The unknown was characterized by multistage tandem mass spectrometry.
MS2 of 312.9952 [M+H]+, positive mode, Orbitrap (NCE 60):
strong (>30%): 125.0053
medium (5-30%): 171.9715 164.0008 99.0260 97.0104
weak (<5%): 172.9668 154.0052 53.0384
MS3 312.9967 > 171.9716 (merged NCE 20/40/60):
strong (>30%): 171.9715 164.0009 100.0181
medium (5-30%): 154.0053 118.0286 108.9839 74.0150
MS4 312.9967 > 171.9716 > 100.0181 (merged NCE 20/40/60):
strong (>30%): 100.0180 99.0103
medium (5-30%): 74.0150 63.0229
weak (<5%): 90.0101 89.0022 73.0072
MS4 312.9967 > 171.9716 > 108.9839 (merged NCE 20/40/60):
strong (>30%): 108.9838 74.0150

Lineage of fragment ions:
C13H11Cl2N2OS+ -(C6H7NOS)-> C7H4Cl2N+ -(Cl2H2)-> C7H2N+
C13H11Cl2N2OS+ -(C6H7NOS)-> C7H4Cl2N+ -(CH2ClN)-> C6H2Cl+
What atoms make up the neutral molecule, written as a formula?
C13H10Cl2N2OS
Structure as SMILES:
Cc1ccsc1C(=O)NN=Cc1c(Cl)cccc1Cl
